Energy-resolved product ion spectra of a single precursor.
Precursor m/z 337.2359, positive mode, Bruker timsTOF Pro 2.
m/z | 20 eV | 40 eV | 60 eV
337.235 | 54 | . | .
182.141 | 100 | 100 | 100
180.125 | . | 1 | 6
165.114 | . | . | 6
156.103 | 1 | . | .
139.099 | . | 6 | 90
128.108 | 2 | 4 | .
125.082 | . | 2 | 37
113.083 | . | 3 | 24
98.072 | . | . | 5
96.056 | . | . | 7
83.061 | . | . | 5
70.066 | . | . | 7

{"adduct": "[M+H]+", "fragments": "182.141 C8H16N5+, 139.099 C6H11N4+, 125.082 C5H9N4+, 113.083 C4H9N4+", "formula": "C16H28N6O2", "smiles": "n1(C)c(C)nnc1N1CCN(C(=O)C(C)NC(=O)C(C)(C)C)CC1"}
